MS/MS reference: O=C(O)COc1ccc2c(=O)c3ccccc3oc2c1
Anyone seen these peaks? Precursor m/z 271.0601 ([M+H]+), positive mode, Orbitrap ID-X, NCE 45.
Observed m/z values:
abundant (over 30%):
184.052 [C12H8O2+],213.054 [C13H9O3+],271.060 [C15H11O5+]
less abundant (5 to 30%):
195.044 [C13H7O2+],197.059 [C13H9O2+],212.047 [C13H8O3+],225.055 [C14H9O3+]
